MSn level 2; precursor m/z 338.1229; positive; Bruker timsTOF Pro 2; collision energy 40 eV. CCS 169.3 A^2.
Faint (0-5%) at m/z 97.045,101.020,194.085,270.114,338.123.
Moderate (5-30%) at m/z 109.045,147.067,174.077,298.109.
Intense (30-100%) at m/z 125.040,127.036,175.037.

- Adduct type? [M+H]+
- Best-fit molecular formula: C15H14F3N5O
- Molecular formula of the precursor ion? C15H15F3N5O+
- 2D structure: Cc1nc(NCc2c(F)cccc2OC(F)F)c2cnn(C)c2n1
